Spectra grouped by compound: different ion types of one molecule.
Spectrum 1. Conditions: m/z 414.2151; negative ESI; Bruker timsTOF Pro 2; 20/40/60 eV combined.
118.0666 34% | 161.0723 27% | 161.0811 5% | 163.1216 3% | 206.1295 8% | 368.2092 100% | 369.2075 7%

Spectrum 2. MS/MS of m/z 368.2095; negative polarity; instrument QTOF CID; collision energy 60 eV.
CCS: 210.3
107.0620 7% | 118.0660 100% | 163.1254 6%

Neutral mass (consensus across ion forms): 369.2169 from 414.2151 as [M+HCOO]-, 369.2168 from 368.2095 as [M-H]-
Formula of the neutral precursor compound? C20H27N5O2. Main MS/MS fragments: from the [M+HCOO]- precursor, 368.2092 C20H26N5O2-, 206.1295 C11H16N3O-, 161.0723 C9H9N2O-, 118.0666 C8H8N-. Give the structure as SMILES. c1cc(NC(N)=O)ccc1C(C)NC(=O)c1cc(C2CC2)nn1C(C)(C)C.
